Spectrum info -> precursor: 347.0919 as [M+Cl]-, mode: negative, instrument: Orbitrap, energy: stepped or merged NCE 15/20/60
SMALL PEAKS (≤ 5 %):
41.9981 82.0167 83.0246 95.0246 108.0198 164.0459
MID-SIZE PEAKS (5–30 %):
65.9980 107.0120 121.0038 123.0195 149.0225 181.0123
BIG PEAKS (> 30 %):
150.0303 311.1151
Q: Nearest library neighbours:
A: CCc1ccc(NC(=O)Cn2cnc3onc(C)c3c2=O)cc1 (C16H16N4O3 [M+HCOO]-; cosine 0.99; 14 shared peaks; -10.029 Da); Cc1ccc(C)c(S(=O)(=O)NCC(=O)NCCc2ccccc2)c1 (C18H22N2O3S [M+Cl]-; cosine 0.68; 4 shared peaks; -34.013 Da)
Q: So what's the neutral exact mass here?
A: 312.1222
Q: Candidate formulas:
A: C16H16N4O3 (+0.8 ppm), C13H25FO3S2 (-1.3 ppm), C14H18F2N4S (+1.5 ppm), C13H23ClF2N2S (-4.3 ppm), C14H21N2O4P (-4.5 ppm); 20 CHNOPSFCl formulas within 5 ppm
Q: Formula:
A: C16H16N4O3
Q: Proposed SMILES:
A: Cc1cccc(C)c1NC(=O)Cn1cnc2onc(C)c2c1=O
Q: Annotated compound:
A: N-(2,6-DIMETHYLPHENYL)-2-{3-METHYL-4-OXO-4H,5H-[1,2]OXAZOLO[5,4-D]PYRIMIDIN-5-YL}ACETAMIDE
